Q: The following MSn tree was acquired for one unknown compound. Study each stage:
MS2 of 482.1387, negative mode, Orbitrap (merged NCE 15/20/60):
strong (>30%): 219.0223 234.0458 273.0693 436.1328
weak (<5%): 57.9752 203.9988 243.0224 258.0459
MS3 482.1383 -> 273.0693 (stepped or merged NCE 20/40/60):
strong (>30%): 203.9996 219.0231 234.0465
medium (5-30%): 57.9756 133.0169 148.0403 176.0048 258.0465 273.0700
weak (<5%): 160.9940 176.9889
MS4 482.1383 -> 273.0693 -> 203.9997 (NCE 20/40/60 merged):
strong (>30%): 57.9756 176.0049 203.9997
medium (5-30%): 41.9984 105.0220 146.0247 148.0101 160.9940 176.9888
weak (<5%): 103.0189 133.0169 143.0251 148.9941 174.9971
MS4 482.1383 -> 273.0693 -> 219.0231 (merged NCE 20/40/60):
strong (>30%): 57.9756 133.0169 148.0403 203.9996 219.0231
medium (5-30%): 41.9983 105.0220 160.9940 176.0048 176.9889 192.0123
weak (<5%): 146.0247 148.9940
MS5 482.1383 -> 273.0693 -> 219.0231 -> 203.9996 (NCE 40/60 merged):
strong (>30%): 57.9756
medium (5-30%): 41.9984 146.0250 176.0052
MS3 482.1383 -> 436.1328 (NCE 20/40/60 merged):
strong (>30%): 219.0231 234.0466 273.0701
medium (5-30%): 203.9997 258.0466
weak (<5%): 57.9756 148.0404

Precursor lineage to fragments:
C24H24N3O6S- -(C10H11NO4)-> C14H13N2O2S- -(C4H6)-> C10H7N2O2S- -(CH3)-> C9H4N2O2S-
C24H24N3O6S- -(CH2O2)-> C23H22N3O4S-
Question: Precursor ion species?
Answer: [M+HCOO]-
Question: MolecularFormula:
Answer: C23H23N3O4S
Question: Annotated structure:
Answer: CCOc1ccccc1NC(=O)Cc1csc2nc(-c3ccc(OC)c(OC)c3)cn12
Question: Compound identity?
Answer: 2-[6-(3,4-DIMETHOXYPHENYL)IMIDAZO[2,1-B][1,3]THIAZOL-3-YL]-N-(2-ETHOXYPHENYL)ACETAMIDE
